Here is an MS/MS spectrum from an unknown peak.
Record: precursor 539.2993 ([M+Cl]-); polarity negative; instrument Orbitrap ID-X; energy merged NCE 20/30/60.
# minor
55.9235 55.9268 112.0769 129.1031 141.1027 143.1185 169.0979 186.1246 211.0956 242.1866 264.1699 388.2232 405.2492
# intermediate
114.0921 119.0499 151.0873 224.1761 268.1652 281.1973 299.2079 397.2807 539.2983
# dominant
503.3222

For [M+Cl]- the neutral molecule weighs 539.2993 - 34.9694 = 504.3299.
Formula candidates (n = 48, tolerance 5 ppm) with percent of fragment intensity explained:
C20H41FN10O4 +0.5 ppm, 98%
C25H43F3N4O3 +2.3 ppm, 98%
C27H44N4O5 -2.5 ppm, 98%
C20H44N10O3S -3.9 ppm, 98%
Equal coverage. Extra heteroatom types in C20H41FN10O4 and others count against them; C27H44N4O5 stands (-2.5 ppm, RDBE 8).
What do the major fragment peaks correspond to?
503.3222 C27H43N4O5-, loss of hydrogen chloride (ClH)
397.2807 C20H37N4O4-, loss of C7H7ClO
299.2079 C14H27N4O3-, loss of C13H17ClO2
281.1973 C14H25N4O2-, loss of C13H19ClO3
268.1652 C13H22N3O3-, loss of C14H22ClNO2
224.1761 C12H22N3O-, loss of C15H22ClNO4
119.0499 C8H7O-, loss of C19H37ClN4O4
Fragments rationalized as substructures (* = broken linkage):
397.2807 *C(NC(=O)CCCCC)C(=O)NC(C(=O)NCCCCCC(N)=O)C(C)CC
299.2079 *NC(*)C(=O)NC(C(=O)NCCCCCC(N)=O)C(C)CC
268.1652 *C(=O)NC(C(=O)NCCCCCC(N)=O)C(C)CC
119.0499 *C(*)Cc1ccc(O)cc1
Which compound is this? dihexa, C27H44N4O5, SMILES CCCCCC(=O)NC(Cc1ccc(O)cc1)C(=O)NC(C(=O)NCCCCCC(N)=O)C(C)CC.
